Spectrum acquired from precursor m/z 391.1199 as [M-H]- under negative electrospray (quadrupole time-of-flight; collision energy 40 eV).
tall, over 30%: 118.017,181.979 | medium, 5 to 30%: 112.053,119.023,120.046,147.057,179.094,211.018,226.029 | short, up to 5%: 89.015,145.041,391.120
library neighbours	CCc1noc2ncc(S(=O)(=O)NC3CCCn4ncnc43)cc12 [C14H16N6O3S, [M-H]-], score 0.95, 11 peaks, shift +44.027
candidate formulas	C24H16N4O2 (-0.4 ppm), C16H20N6O4S (+1.3 ppm), C9H17F5N10S (-1.7 ppm), C18H21ClN4O4 (+5.2 ppm), C21H20N4O2S (-9.0 ppm); 158 CHNOPSFCl formulas within 10 ppm
formula	C16H20N6O4S
precursor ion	C16H19N6O4S-
fragments	211.018 C8H7N2O3S-; 147.057 C8H7N2O-; 112.053 C4H6N3O-
groups	methoxy; sulfonamide; pyridine
smiles	CCc1noc2ncc(S(=O)(=O)NC3CCCn4nc(COC)nc43)cc12
